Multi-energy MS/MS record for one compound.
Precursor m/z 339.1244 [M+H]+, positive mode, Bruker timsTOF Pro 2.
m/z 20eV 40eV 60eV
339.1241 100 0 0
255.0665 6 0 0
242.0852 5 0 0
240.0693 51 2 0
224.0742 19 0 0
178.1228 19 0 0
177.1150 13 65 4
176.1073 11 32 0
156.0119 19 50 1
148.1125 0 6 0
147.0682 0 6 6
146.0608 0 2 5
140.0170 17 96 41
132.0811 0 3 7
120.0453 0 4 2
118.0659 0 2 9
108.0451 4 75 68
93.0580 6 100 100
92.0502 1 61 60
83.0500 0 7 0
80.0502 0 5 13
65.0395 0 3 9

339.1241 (C13H19N6O3S+) dominates at low energy and 93.0580 (C6H7N+) at high energy.
Q: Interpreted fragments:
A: 240.0693 C11H14NO3S+, 224.0742 C11H14NO2S+, 178.1228 C11H16NO+, 176.1073 C11H14NO+, 156.0119 C6H6NO2S+, 140.0170 C6H6NOS+, 93.0580 C6H7N+, 92.0502 C6H6N+
Q: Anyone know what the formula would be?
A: C13H18N6O3S
Q: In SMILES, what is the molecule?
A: CCC(C)C(=O)Nc1ccc(S(=O)(=O)Nc2nnn(C)n2)cc1
Q: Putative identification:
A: 2-methyl-N-{4-[(2-methyl-2H-1,2,3,4-tetrazol-5-yl)sulfamoyl]phenyl}butanamide
